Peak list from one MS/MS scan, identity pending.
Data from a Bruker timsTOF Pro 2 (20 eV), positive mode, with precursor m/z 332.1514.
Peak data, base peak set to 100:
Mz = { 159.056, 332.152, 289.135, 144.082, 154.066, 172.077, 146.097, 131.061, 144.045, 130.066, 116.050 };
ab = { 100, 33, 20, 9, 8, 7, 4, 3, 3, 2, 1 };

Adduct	[M+H]+
Neutral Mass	331.1433
Precursor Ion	C19H18N5O+
Fragments	172.077 C11H10NO+, 154.066 C11H8N+, 144.082 C10H10N+
Formula	C19H17N5O
Groups	amide, benzene ring
Smiles	Cc1nnnn1-c1ccc(C(=O)N2CC3(CC3)c3ccccc32)cc1
